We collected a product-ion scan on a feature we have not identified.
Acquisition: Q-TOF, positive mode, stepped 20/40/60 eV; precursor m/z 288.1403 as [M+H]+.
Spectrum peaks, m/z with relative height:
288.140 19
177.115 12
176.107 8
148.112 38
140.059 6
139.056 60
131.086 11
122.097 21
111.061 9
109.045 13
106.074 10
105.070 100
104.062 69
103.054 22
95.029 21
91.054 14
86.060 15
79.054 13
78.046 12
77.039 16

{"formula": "C17H18FNO2", "smiles": "CC(Oc1ccc(F)cc1)C(=O)NCCc1ccccc1", "name": "2-(4-fluorophenoxy)-N-(2-phenylethyl)propanamide"}
